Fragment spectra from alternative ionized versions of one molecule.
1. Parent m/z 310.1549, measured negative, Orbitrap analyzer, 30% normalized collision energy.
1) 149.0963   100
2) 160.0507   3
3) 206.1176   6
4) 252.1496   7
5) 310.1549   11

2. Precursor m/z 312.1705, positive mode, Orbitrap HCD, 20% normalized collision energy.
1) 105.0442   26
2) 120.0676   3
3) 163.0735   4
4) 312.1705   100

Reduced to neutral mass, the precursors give 311.1622 from 310.1549 as [M-H]-, 311.1632 from 312.1705 as [M+H]+.
From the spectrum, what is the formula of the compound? C18H21N3O2. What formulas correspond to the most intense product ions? from the [M-H]- precursor, 252.1496 C16H18N3-, 206.1176 C12H16NO2-, 149.0963 C10H13O-. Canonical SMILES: c1(C=NNC(=O)COc2ccccc2C(C)(C)C)ccncc1.
